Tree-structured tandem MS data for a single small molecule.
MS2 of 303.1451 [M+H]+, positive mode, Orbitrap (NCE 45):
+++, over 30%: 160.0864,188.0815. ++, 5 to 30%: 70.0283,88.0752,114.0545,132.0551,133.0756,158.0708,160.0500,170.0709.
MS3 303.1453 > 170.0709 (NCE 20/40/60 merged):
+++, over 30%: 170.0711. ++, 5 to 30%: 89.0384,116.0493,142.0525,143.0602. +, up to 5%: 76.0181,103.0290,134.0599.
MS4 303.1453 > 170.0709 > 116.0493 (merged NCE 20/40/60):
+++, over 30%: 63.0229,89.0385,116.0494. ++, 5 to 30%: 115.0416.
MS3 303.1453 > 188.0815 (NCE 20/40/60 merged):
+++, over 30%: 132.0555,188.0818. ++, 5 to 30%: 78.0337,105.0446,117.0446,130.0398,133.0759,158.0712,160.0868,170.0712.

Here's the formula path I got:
C15H19N4O3+ -(C5H11NO3)-> C10H8N3+ -(C2H2N2)-> C8H6N+
C15H19N4O3+ -(C5H9NO2)-> C10H10N3O+
formula	C15H18N4O3
name	3-[2-(morpholine-4-carbonyl)morpholin-4-yl]pyridine-4-carbonitrile
smiles	N#Cc1ccncc1N1CCOC(C(=O)N2CCOCC2)C1
